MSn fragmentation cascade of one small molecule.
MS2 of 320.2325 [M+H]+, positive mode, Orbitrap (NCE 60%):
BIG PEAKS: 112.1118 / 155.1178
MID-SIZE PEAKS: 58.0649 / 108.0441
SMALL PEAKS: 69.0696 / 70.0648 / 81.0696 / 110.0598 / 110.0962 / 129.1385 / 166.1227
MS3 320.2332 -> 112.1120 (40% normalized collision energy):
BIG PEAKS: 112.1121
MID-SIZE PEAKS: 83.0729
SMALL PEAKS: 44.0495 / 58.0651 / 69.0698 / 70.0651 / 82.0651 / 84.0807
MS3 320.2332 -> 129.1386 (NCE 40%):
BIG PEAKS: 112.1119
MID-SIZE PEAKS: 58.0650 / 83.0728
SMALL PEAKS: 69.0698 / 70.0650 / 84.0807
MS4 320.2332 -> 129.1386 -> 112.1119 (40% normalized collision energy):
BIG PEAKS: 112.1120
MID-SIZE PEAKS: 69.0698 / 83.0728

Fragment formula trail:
C18H30N3O2+ -(C11H16N2O2)-> C7H14N+
C18H30N3O2+ -(C11H13NO2)-> C7H17N2+ -(H3N)-> C7H14N+
1. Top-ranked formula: C18H29N3O2
2. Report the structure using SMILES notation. C(NC(=O)Nc1ccc(OCCCC)cc1)C1CCN(C)CC1
